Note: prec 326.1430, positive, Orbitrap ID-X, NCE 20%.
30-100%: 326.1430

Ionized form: [M+H]+. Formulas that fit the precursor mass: C13H24FNO5S (-0.6 ppm), C17H19N5S (-1.2 ppm), C18H25Cl2N (-2.1 ppm), C16H23NO4S (+2.9 ppm); 19 CHNOPSFCl formulas within 5 ppm. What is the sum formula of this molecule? C17H19N5S.
